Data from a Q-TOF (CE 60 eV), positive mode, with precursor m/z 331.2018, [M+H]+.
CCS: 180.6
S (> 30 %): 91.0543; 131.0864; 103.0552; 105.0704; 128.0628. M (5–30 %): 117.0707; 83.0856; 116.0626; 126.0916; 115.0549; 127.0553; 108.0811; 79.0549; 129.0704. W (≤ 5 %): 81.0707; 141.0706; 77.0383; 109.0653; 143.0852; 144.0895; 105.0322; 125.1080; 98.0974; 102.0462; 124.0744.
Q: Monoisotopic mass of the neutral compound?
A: 330.1943
Q: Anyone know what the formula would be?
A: C19H26N2O3
Q: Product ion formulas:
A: 131.0864 C10H11+, 128.0628 C10H8+, 117.0707 C9H9+, 116.0626 C9H8+, 105.0704 C8H9+, 103.0552 C8H7+, 91.0543 C7H7+, 83.0856 C6H11+
Q: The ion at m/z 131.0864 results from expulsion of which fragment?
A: C9H16N2O3
Q: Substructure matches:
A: amide, benzene ring
Q: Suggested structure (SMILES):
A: NC(=O)C1CCC(NC(=O)C2(c3ccccc3)CCOCC2)CC1
